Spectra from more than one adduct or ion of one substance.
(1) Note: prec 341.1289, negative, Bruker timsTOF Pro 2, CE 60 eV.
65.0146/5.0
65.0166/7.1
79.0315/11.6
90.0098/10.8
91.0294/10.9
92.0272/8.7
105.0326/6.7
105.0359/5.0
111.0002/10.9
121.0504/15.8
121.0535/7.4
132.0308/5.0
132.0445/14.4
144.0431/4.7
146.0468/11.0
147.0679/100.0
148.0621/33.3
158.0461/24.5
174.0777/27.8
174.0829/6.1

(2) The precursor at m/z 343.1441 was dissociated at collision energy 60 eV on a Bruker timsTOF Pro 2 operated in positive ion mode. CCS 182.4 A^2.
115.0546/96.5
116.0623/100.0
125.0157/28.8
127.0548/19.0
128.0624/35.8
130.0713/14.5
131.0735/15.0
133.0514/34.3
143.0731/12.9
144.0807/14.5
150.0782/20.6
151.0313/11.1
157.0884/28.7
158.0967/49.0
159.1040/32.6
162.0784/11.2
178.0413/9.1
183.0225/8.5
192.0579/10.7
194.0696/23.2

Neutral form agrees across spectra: 342.1362 from 341.1289 as [M-H]-; 342.1368 from 343.1441 as [M+H]+.
formula: C17H19ClN6
fragments: from the [M-H]- precursor, 174.0777 C8H8N5-; 158.0461 C7H4N5-; 148.0621 C6H6N5-; 147.0679 C7H7N4-; 121.0504 C5H5N4-
name: 2-(4-chlorophenyl)-1-methyl-N-{1-methyl-1H-pyrazolo[3,4-d]pyrimidin-4-yl}pyrrolidin-3-amine
smiles: CN1CCC(Nc2ncnc3c2cnn3C)C1c1ccc(Cl)cc1
